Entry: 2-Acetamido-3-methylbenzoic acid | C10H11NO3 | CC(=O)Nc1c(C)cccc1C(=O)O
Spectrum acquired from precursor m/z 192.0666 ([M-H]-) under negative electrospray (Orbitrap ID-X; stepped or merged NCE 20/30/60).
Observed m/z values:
41.0029 [15%]; 44.9978 [3%]; 106.0660 [100%]; 130.0660 [5%]; 148.0765 [18%]; 150.0558 [65%]; 192.0664 [13%]
